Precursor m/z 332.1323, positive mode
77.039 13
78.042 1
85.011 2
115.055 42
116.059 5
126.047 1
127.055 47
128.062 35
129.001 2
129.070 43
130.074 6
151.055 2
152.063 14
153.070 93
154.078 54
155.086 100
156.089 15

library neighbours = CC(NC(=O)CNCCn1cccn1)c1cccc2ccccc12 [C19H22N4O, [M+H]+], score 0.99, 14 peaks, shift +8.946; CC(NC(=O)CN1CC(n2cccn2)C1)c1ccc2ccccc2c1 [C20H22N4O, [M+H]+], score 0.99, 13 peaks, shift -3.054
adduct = [M+H]+
neutral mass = 331.1242
candidate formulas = C15H22FNO4S (-1.0 ppm), C18H21NO3S (+2.4 ppm), C17H24Cl2FN (-5.9 ppm); 54 CHNOPSFCl formulas within 10 ppm
formula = C18H21NO3S
smiles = CN(CCc1cccc2ccccc12)C(=O)C1CCS(=O)(=O)C1
name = N-methyl-N-[2-(naphthalen-1-yl)ethyl]-1,1-dioxo-1lambda6-thiolane-3-carboxamide
instrument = Bruker timsTOF Pro 2
collision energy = 60 eV
ccs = 170.0
